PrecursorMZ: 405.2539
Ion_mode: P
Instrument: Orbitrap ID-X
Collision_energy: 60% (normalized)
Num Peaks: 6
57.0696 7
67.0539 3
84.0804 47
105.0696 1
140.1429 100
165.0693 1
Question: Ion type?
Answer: [M+H]+
Question: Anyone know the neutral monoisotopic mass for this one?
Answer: 404.2464
Question: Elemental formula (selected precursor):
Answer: C26H33N2O2+
Question: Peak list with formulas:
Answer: 140.1429 C9H18N+, 84.0804 C5H10N+, 57.0696 C4H9+
Question: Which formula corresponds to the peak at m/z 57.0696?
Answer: C4H9+
Question: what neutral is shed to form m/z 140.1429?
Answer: C17H15NO2
Question: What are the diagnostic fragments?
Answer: 57.0696 = butyl cation
Question: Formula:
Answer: C26H32N2O2
Question: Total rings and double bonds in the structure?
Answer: 12
Question: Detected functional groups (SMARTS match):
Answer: amide, lactam, benzene ring
Question: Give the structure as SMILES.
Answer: CC(C)CN1C(=O)c2ccccc2C(C(=O)NCCc2ccccc2)C12CCCC2
Question: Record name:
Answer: EiM08-30860
